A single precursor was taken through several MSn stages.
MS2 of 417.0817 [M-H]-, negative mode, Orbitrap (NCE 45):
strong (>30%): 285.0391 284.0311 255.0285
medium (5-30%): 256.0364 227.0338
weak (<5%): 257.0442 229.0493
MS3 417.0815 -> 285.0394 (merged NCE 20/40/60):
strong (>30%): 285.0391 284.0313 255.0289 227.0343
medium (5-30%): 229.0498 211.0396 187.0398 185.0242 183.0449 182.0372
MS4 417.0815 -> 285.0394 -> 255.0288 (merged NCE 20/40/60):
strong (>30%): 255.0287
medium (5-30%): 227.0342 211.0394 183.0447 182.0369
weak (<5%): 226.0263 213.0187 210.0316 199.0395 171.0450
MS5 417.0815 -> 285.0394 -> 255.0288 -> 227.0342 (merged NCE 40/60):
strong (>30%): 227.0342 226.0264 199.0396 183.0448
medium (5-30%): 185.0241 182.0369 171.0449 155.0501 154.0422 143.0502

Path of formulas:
C20H17O10- -(C5H8O4)-> C15H9O6- -(CH2O)-> C14H7O5- -(CO)-> C13H7O4-
FORMULA	C20H18O10
NAME	Juglanin
SMILES	O=c1c(OC2OC(CO)C(O)C2O)c(-c2ccc(O)cc2)oc2cc(O)cc(O)c12
